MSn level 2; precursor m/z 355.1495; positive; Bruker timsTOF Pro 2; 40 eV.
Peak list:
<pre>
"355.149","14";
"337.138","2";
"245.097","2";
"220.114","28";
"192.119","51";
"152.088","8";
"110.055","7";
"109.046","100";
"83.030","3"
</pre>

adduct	[M+H]+
neutral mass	354.1413
precursor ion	C17H24FN2O3S+
formula	C17H23FN2O3S
smiles	O=C(NC1CCS(=O)(=O)C1)C1CCCN(Cc2cccc(F)c2)C1
